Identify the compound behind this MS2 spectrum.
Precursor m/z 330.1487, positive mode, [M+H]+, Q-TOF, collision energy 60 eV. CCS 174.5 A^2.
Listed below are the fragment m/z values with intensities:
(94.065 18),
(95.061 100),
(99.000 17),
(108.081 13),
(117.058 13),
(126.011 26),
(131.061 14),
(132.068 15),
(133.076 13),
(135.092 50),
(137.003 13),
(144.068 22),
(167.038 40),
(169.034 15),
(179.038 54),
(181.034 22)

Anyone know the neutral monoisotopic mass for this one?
329.1407
Write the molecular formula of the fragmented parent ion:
C17H21ClN5+
Peak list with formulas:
179.038 C9H8ClN2+, 135.092 C8H11N2+, 95.061 C5H7N2+
Composition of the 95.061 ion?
C5H7N2+
What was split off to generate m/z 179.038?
C8H13N3
Provide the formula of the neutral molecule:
C17H20ClN5
Sum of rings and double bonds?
10
Detected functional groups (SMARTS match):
tertiary amine, benzene ring, pyrrolidine, imidazole, pyrazole, aryl chloride
Canonical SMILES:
Cn1cc(C2CCCN2Cc2nc3cc(Cl)ccc3n2C)cn1
